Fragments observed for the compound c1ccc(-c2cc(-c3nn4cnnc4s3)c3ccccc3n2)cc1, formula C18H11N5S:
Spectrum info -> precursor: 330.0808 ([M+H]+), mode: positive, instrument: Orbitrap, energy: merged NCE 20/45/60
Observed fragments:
strong (>30%): 330.0806 [C18H12N5S+]
medium (5-30%): 231.0916 249.0606 204.0806 [C15H10N+] 244.0869 245.0947 229.0760 203.0727 [C15H9N+]
weak (<5%): 274.0562 230.0838 261.0480 275.0639 217.0761 271.0979 190.0648 177.0696
